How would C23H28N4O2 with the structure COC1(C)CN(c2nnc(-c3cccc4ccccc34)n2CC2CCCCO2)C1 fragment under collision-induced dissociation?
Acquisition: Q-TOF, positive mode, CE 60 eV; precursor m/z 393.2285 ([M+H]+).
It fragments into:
BEGIN PEAKS
223.099 / 100
154.065 / 56
81.070 / 55
153.058 / 52
79.054 / 38
263.129 / 36
169.077 / 32
221.083 / 27
END PEAKS
Collision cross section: 195.2
